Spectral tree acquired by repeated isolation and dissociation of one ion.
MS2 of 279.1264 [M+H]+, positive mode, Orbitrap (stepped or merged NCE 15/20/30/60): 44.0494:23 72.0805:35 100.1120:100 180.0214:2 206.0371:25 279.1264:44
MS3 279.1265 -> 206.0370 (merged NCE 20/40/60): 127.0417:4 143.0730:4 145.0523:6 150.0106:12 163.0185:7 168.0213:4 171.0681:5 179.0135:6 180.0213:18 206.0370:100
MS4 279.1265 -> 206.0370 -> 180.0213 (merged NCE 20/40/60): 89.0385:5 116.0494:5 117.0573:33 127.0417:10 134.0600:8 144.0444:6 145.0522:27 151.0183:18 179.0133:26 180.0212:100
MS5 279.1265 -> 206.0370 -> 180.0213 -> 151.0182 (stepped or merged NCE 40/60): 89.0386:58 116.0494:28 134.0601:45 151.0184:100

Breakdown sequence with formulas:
C15H20ClN2O+ -(C4H11N)-> C11H9ClNO+ -(C2H2)-> C9H7ClNO+ -(CHO)-> C8H6ClN+
Formula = C15H19ClN2O
Smiles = CCN(CC)CCOc1ccc(Cl)c2cccnc12
Name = 2-((5-Chloroquinolin-8-yl)oxy)-N,N-diethylethan-1-amine
